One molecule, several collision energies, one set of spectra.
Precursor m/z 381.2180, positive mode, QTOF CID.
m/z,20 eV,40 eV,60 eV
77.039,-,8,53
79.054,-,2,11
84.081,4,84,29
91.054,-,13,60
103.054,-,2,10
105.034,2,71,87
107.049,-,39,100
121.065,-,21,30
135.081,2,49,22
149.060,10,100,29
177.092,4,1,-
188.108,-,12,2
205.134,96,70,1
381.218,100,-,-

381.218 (C23H29N2O3+) is most intense at low collision energy but is overtaken by 107.049 (C7H7O+) at high collision energy.
Q: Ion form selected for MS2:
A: [M+H]+
Q: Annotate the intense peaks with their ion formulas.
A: 205.134 C12H17N2O+, 188.108 C12H14NO+, 149.060 C9H9O2+, 135.081 C9H11O+, 121.065 C8H9O+, 107.049 C7H7O+, 105.034 C7H5O+, 103.054 C8H7+
Q: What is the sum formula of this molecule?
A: C23H28N2O3
Q: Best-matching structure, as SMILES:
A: CCOc1ccccc1CCC(=O)N1CCC(NC(=O)c2ccccc2)CC1
